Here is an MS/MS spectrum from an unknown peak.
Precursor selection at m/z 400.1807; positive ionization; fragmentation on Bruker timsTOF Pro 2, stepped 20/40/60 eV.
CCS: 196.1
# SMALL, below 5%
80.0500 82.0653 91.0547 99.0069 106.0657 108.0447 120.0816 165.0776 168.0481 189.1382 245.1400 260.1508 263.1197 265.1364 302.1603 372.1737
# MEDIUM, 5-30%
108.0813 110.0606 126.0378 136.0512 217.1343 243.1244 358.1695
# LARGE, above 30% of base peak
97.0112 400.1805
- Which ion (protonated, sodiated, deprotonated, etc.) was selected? [M+H]+
- Formula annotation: C20H25N5O2S
- In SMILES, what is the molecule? C=CCn1cc(C(=O)N2CCC3(CC2)CC3N(Cc2ccsc2)C(C)=O)nn1
